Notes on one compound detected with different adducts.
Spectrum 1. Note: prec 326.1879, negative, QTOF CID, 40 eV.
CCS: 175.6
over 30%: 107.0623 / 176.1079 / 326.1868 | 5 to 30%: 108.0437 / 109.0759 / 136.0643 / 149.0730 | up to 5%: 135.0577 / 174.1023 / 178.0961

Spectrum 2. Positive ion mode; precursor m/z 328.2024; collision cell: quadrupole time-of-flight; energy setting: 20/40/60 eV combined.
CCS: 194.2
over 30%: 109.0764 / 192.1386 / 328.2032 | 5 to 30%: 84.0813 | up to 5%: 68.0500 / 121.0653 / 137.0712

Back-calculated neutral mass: 327.1952 from 326.1879 as [M-H]-, 327.1951 from 328.2024 as [M+H]+.
Q: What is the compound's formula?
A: C19H25N3O2
Q: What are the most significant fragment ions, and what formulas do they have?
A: from the [M-H]- precursor, 176.1079 C11H14NO-; 149.0730 C8H9N2O-; 136.0643 C7H8N2O-; 108.0437 C6H6NO-; 107.0623 C6H7N2-
Q: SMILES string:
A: c1ccc(C2CCN(C(=O)Cc3c(C)n[nH]c3C)CC2)cc1OC
Q: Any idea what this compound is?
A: 2-(3,5-dimethyl-1H-pyrazol-4-yl)-1-[4-(3-methoxyphenyl)piperidin-1-yl]ethan-1-one
